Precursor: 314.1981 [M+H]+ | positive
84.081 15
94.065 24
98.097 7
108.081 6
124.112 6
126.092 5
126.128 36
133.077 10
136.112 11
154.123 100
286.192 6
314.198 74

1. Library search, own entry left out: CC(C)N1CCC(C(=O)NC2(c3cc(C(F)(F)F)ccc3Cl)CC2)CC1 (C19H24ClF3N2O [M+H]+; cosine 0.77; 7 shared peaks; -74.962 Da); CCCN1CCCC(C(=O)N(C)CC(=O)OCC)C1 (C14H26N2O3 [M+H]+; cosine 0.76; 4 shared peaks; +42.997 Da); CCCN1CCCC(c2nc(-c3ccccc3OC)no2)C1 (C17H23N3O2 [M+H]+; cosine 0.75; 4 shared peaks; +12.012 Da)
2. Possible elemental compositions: C17H23N5O (+1.8 ppm), C11H25F2N5O3 (-5.5 ppm), C12H23F4N5 (+6.0 ppm), C11H28ClN5O3 (+8.8 ppm), C10H28N5O4P (+9.4 ppm); 17 CHNOPSFCl formulas within 10 ppm
3. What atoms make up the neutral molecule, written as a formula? C17H23N5O
4. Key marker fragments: 84.081 = tetrahydropyridinium (piperidine type)
5. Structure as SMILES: CCCN1CCC(C(=O)Nc2ccccc2-n2ccnn2)CC1
6. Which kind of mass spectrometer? Bruker timsTOF Pro 2
7. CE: stepped 20/40/60 eV
8. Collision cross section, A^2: 173.3
